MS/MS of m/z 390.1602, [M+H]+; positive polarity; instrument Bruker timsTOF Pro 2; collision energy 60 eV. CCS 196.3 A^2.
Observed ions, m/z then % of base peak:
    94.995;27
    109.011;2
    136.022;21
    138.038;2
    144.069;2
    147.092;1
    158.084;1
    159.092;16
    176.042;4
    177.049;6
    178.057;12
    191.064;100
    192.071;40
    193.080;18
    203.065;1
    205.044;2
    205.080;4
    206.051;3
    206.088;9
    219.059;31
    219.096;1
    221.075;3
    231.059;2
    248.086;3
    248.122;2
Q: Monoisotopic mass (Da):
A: 389.1522
Q: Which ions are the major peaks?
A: 219.059 C11H11N2OS+, 193.080 C10H13N2S+, 192.071 C10H12N2S+, 191.064 C10H11N2S+, 178.057 C9H10N2S+, 177.049 C9H9N2S+, 176.042 C9H8N2S+
Q: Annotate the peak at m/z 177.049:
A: C9H9N2S+
Q: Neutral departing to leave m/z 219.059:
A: C7H13N3O2
Q: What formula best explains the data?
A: C18H23N5O3S
Q: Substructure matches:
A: amide, lactam, piperazine, thiophene, pyrimidine
Q: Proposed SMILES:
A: CCc1nc(C)c2c(C)c(C(=O)N3CCN(CC(=O)NC)C(=O)C3)sc2n1
